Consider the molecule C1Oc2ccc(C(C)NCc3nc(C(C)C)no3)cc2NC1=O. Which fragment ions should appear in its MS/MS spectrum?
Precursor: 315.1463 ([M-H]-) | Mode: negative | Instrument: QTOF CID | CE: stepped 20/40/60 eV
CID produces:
ABUNDANT (above 30% of base peak): m/z 175.066,203.083,315.146
LESS ABUNDANT (5-30%): m/z 146.061,148.077,174.056
LOW ABUNDANCE (below 5%): m/z 144.045
Collision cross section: 182.3
